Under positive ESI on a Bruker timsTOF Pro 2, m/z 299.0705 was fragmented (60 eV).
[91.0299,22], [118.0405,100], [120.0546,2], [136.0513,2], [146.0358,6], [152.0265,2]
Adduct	[M+H]+
Neutral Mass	298.0621
Formula	C15H11ClN4O
Fragments	118.0405 C6H4N3+
Smiles	O=C(c1ccnc2[nH]cnc12)N1CCc2c(Cl)cccc21
